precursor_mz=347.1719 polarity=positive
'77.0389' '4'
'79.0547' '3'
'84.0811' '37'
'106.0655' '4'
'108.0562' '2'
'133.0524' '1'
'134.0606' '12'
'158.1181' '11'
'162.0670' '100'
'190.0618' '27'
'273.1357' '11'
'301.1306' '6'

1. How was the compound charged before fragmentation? [M+H]+
2. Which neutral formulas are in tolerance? C10H28ClN6O3P (-0.8 ppm), C17H22N4O4 (+1.5 ppm), C15H30ClF2O2P (+1.8 ppm), C10H19FN10O3 (+6.0 ppm), C8H21F3N10S (+6.6 ppm); 54 CHNOPSFCl formulas within 10 ppm
3. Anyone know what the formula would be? C17H22N4O4
4. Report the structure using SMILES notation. CCOC(=O)C1(NC(=O)Cc2c(C)[nH]c3ccnn3c2=O)CCCC1
5. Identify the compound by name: ethyl 1-(2-{5-methyl-7-oxo-4H,7H-pyrazolo[1,5-a]pyrimidin-6-yl}acetamido)cyclopentane-1-carboxylate
6. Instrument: Bruker timsTOF Pro 2
7. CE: 20/40/60 eV combined
8. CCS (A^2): 183.0
